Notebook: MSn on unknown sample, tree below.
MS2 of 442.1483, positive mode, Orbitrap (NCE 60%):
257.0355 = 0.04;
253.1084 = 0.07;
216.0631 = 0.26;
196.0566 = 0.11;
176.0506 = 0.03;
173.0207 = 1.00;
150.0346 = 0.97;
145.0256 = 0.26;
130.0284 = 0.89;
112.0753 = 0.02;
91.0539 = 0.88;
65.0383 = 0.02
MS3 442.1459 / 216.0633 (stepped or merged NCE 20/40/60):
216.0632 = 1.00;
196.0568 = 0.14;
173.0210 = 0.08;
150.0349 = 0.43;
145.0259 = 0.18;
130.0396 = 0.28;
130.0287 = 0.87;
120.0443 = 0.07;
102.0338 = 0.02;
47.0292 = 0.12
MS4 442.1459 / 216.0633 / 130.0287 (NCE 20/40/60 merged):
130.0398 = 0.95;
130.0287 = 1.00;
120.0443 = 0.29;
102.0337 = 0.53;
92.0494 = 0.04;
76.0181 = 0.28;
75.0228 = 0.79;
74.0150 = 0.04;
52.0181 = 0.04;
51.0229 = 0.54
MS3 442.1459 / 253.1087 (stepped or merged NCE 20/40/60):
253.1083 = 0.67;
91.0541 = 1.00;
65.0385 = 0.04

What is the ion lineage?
C22H19F3N5O2+, minus C12H10N4O gives C10H9F3NO+, minus C2H5F3 gives C8H4NO+
C22H19F3N5O2+, minus C8H6F3NO gives C14H13N4O+
- Fragmented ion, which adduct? [M+H]+
- Predicted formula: C22H18F3N5O2
- Candidate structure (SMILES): O=C(NCCn1ncc2c(=O)n(Cc3ccccc3)cnc21)c1ccccc1C(F)(F)F
